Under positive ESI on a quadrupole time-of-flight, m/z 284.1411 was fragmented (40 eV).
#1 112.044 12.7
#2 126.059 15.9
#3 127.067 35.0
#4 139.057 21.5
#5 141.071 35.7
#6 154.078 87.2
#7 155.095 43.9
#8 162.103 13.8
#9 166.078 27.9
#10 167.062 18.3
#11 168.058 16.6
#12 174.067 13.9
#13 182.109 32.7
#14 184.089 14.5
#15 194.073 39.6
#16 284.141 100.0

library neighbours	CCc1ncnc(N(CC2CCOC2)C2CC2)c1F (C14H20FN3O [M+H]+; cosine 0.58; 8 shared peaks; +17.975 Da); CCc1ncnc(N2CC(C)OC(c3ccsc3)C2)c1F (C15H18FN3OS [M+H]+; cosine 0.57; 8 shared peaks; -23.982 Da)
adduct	[M+H]+
formula	C13H18FN3O3
groups	ester; methoxy; morpholine; pyrimidine; aryl fluoride
smiles	CCc1ncnc(N2CC(C)OC(C(=O)OC)C2)c1F
name	methyl (2R,6R)-4-(6-ethyl-5-fluoropyrimidin-4-yl)-6-methylmorpholine-2-carboxylate
